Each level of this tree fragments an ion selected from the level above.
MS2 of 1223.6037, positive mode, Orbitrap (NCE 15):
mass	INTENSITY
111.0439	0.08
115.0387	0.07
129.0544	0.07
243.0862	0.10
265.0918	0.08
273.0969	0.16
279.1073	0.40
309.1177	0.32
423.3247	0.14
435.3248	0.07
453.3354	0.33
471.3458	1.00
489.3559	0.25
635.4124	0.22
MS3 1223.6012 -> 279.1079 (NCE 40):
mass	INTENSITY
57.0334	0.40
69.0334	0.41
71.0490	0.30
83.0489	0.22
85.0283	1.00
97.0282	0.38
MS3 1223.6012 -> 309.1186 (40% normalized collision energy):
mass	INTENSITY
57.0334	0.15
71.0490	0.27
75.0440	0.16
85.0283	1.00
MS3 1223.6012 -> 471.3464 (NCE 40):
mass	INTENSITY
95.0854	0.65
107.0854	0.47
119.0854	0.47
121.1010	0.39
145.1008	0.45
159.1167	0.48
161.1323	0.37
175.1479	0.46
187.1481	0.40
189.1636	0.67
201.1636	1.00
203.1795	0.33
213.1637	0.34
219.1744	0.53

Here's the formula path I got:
C58H95O27+ -(C47H76O19)-> C11H19O8+
C58H95O27+ -(C46H74O18)-> C12H21O9+
Note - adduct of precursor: [M+H]+
Which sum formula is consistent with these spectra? C58H94O27
Compound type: Prenol lipids
From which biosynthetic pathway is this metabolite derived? Terpenoids; Triterpenoids; Oleanane triterpenoids
Output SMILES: CC1OC(OC2C(OC(=O)C34CCC(C)(C)CC3C3=CCC5C6(C)CC(O)C(OC7OC(CO)C(O)C(O)C7O)C(C)(CO)C6CCC5(C)C3(C)CC4)OC(CO)C(O)C2O)C(O)C(OC2OCC(O)(CO)C2O)C1OC1OCC(O)C(O)C1O
Known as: Polygalasaponin V
Reported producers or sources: Polygala japonica
